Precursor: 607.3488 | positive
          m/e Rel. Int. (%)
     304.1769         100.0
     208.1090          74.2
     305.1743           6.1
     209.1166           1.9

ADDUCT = [2M+H]+
FORMULA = C15H21N5O2
FRAGMENTS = 304.1769 C15H22N5O2+, 208.1090 C10H14N3O2+
GROUPS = ester, imidazole, pyrimidine
NAME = ethyl 2-{[2-(2-ethyl-1H-imidazol-1-yl)ethyl]amino}-4-methylpyrimidine-5-carboxylate
SMILES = CCOC(=O)c1cnc(NCCn2ccnc2CC)nc1C
INSTRUMENT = Bruker timsTOF Pro 2
COLLISION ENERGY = 40 eV
CCS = 231.7
